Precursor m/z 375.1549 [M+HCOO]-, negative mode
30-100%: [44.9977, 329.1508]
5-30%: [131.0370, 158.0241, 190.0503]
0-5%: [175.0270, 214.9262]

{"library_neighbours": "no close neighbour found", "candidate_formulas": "C14H26F3O3P (-1.4 ppm), C18H25ClF2O (+1.5 ppm), C11H27N2O7P (+3.4 ppm), C18H22N2O4 (-3.8 ppm), C14H18N8O2 (+4.3 ppm); 23 CHNOPSFCl formulas within 5 ppm", "formula": "C18H22N2O4", "neutral_losses": "CH2O2 (formic acid from the adduct) to 329.1508", "rdbe": "9", "smiles": "C1CNCCC1CCC(=O)Nc1ccc2oc(C(=O)OC)cc2c1", "name": "methyl 5-[3-(piperidin-4-yl)propanamido]-1-benzofuran-2-carboxylate", "instrument": "Orbitrap ID-X", "collision_energy": "NCE 15/20/60 merged"}
